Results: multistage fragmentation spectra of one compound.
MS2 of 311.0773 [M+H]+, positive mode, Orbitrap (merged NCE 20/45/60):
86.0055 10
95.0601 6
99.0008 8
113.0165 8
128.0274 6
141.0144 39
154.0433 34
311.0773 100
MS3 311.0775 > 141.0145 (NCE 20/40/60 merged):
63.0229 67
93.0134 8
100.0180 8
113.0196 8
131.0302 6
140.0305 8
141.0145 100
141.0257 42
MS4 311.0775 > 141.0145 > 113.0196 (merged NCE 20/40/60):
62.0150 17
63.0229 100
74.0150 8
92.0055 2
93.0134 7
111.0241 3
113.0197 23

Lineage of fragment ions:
C13H13F2N4OS+ -(C6H10N4S)-> C7H3F2O+ -(CO)-> C6H3F2+
Q: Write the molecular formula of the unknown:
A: C13H12F2N4OS
Q: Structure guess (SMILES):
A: Cc1nnc(N2CC(NC(=O)c3c(F)cccc3F)C2)s1
